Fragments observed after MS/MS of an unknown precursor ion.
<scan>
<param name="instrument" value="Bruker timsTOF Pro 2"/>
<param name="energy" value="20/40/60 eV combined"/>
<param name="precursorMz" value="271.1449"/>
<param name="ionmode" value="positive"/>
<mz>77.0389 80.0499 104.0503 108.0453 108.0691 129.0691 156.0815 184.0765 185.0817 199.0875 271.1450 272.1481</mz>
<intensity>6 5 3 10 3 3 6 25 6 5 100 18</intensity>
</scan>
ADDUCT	[M+H]+
FORMULA	C16H18N2O2
SMILES	CC(C)C(=O)NCc1ccc(Oc2ccccc2)nc1
